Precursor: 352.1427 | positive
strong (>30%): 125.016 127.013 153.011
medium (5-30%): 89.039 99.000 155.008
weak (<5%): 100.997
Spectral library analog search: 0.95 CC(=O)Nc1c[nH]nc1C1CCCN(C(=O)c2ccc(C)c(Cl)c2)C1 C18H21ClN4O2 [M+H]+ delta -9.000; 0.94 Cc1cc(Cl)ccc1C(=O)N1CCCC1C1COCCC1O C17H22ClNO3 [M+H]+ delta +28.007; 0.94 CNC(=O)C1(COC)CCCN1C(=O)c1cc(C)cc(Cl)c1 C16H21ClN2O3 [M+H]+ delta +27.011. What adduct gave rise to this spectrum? [M+H]+. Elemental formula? C17H22ClN3O3. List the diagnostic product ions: 125.016 = chlorobenzyl. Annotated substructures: amide; tertiary amine; benzene ring; piperazine; aryl chloride. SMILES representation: Cc1cc(Cl)ccc1C(=O)N1CCN(C2(C(N)=O)CCOC2)CC1. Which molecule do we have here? 3-[4-(4-chloro-2-methylbenzoyl)piperazin-1-yl]oxolane-3-carboxamide. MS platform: Bruker timsTOF Pro 2. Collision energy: 60 eV. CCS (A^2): 186.6.
